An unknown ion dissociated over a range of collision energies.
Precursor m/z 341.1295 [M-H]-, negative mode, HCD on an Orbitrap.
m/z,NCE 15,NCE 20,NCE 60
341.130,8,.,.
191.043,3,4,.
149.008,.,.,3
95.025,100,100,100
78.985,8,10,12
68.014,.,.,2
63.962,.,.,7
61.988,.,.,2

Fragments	95.025 C4H3N2O-, 78.985 CH3O2S-
Formula	C14H22N4O4S
Smiles	CN(CC(=O)NC1CCC(Oc2ncccn2)CC1)S(C)(=O)=O
